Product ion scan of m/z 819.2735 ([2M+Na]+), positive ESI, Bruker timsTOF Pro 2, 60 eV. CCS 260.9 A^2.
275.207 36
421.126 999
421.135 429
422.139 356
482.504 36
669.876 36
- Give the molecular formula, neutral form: C20H22N4O3S
